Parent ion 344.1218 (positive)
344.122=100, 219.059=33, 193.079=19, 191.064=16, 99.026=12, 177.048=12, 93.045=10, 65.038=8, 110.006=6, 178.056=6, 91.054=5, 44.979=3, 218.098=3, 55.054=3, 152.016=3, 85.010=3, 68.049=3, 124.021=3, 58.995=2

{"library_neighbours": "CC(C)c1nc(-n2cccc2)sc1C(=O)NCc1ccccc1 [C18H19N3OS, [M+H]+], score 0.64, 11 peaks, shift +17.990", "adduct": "[M+H]+", "neutral_mass": "343.1155", "formula": "C18H18FN3OS", "fragments": "219.059 C11H11N2OS+; 193.079 C10H13N2S+; 191.064 C10H11N2S+; 178.056 C9H10N2S+; 177.048 C9H9N2S+; 91.054 C7H7+", "groups": "amide, benzene ring, thiazole, aryl fluoride", "name": "N-(3-FLUORO-4-METHYLPHENYL)-4-(PROPAN-2-YL)-2-(1H-PYRROL-1-YL)-1,3-THIAZOLE-5-CARBOXAMIDE", "smiles": "O=C(Nc1ccc(C)c(F)c1)c1sc(-n2cccc2)nc1C(C)C", "instrument": "Orbitrap ID-X, MSn scans merged into one pseudo-MS2", "collision_energy": "merged NCE 20/40/45/60"}
